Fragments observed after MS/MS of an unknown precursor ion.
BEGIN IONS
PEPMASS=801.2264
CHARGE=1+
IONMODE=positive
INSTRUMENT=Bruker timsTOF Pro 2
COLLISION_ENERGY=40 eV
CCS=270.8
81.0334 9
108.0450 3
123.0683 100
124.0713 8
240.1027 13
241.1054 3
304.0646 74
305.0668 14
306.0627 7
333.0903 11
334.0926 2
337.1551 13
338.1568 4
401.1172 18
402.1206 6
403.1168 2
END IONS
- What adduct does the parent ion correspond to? [2M+H]+
- Assigned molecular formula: C20H20N2O5S
- Compound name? N-[(furan-2-yl)methyl]-3-[(2-methoxyphenyl)sulfamoyl]-4-methylbenzamide
- What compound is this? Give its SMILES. COc1ccccc1NS(=O)(=O)c1cc(C(=O)NCc2ccco2)ccc1C
